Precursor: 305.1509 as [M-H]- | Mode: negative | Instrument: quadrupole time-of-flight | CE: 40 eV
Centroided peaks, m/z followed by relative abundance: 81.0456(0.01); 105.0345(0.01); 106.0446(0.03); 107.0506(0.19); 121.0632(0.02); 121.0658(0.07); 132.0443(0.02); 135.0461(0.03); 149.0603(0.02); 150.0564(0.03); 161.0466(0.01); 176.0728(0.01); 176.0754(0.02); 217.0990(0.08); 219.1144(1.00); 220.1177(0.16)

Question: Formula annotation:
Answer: C16H22N2O4
Question: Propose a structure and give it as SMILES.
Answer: Cc1ccc(C(=O)N2CCN(C(C)CC(=O)O)CC2)c(O)c1
Question: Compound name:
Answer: 3-[4-(2-hydroxy-4-methylbenzoyl)piperazin-1-yl]butanoic acid
